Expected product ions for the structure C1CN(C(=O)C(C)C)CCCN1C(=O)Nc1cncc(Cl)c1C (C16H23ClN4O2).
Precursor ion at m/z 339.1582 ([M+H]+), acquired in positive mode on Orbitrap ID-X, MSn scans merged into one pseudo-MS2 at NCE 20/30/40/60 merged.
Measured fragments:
mz: [233.1399, 169.0163, 101.1072, 127.0864, 78.0338, 151.0501, 56.0495, 44.0495, 105.0447, 96.0443, 163.0866, 99.0916]
intensity: [999, 724, 534, 369, 323, 255, 240, 235, 213, 210, 210, 199]
annotation: ["C12H17N4O+", "C7H6ClN2O+", "C5H13N2+", "C6H11N2O+", "C5H4N+", "C7H7N2O2+", "C3H6N+", "C2H6N+", "C6H5N2+", "C5H6NO+", "C9H11N2O+", "C5H11N2+"]
